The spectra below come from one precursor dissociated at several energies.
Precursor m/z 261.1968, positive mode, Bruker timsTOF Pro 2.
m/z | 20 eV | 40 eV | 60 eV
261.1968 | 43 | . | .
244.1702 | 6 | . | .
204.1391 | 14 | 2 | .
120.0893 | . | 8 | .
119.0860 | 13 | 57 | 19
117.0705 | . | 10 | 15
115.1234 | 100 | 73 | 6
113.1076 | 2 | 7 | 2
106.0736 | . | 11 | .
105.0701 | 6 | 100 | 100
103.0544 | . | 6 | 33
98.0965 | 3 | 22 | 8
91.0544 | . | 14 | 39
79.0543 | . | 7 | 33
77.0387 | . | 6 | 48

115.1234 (C6H15N2+) is most intense at low collision energy but is overtaken by 105.0701 (C8H9+) at high collision energy.
{"adduct": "[M+H]+", "fragments": "204.1391 C13H18NO+, 119.0860 C9H11+, 117.0705 C9H9+, 115.1234 C6H15N2+, 105.0701 C8H9+, 103.0544 C8H7+, 98.0965 C6H12N+, 91.0544 C7H7+", "formula": "C16H24N2O", "smiles": "C1(C)CN(C(=O)CCc2ccccc2C)CC(C)N1"}
